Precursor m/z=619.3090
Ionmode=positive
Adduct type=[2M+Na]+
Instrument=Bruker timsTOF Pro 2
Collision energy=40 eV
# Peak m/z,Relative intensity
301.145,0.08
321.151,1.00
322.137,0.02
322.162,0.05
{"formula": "C14H20F2N4O"}
